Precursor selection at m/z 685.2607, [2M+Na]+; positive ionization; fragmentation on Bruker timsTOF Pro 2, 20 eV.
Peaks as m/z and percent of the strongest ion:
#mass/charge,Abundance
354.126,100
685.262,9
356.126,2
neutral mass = 331.1354
formula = C17H21N3O2S
rdbe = 9
